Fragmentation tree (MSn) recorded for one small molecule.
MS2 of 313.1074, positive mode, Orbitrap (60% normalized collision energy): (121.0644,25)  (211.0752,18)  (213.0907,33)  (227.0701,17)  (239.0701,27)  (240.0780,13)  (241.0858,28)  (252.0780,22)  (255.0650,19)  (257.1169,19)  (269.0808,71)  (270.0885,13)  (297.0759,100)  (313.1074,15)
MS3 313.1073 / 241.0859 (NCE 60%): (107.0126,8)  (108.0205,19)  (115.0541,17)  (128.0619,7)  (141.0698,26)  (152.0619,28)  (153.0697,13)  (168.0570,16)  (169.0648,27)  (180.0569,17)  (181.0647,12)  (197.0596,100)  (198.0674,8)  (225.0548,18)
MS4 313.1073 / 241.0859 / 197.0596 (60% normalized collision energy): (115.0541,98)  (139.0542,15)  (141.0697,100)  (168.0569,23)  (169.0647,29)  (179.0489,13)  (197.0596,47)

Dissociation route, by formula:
C18H17O5+, minus C3H4O2 gives C15H13O3+, minus C2H4O gives C13H9O2+
Ion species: [M+H]+. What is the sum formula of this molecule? C18H16O5. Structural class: Isoflavonoids. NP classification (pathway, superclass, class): Shikimates and Phenylpropanoids / Isoflavonoids. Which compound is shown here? 4',6,7-Trimethoxyisoflavone. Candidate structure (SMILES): COc1ccc(-c2coc3cc(OC)c(OC)cc3c2=O)cc1.
